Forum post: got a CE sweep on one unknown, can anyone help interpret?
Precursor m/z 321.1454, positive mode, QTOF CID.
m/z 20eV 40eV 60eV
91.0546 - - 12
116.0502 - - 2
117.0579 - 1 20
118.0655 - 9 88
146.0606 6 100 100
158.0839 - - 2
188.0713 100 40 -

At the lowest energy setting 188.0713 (C11H10NO2+) is the base peak; at the highest, 146.0606 (C9H8NO+) is.
{"adduct": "[M+H]+", "formula": "C16H20N2O5", "name": "2-[1-(1-acetyl-2,3-dihydro-1H-indol-5-yl)-N-(2-methoxyethyl)formamido]acetic acid", "smiles": "COCCN(CC(=O)O)C(=O)c1ccc2c(c1)CCN2C(C)=O"}
